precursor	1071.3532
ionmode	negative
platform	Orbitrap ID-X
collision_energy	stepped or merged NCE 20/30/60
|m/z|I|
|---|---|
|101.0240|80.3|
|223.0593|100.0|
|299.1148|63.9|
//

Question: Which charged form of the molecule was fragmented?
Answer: [M-H]-
Question: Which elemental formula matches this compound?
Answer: C48H64O27
Question: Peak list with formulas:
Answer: 101.0240 C4H5O3-
Question: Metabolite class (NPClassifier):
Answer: Terpenoids / Monoterpenoids / Secoiridoid monoterpenoids
Question: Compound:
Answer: Oleonuezhenide
Question: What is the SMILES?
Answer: CC=C1C(OC2OC(CO)C(O)C(O)C2O)OC=C(C(=O)OC)C1CC(=O)OCC1OC(OCCc2ccc(O)cc2)C(OC(=O)CC2C(C(=O)OC)=COC(OC3OC(CO)C(O)C(O)C3O)C2=CC)C(O)C1O
Question: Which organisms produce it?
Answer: Ligustrum lucidum, Ligustrum japonicum, Ligustrum obtusifolium
